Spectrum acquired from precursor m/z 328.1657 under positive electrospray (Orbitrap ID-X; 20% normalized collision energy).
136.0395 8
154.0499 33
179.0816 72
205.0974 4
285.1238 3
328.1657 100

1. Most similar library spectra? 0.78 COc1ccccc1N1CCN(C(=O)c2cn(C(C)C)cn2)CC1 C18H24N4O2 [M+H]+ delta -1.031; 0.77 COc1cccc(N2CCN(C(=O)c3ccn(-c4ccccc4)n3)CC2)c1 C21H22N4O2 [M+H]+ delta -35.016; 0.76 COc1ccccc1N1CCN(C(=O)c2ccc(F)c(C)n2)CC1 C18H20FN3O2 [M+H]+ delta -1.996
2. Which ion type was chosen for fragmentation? [M+H]+
3. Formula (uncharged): C18H21N3O3
4. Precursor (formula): C18H22N3O3+
5. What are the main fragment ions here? 205.0974 C11H13N2O2+, 179.0816 C9H11N2O2+, 136.0395 C7H6NO2+
6. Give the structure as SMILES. COc1ccccc1N1CCN(C(=O)c2cccn(C)c2=O)CC1
7. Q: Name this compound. 3-[4-(2-methoxyphenyl)piperazine-1-carbonyl]-1-methyl-1,2-dihydropyridin-2-one
